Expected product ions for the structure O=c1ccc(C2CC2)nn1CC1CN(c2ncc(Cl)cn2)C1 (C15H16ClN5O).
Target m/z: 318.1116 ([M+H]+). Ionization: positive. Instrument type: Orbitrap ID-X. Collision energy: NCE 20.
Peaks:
182.0481; I=9 C8H9ClN3+ / 189.1022; I=10 C11H13N2O+ / 318.1116; I=100 C15H17ClN5O+
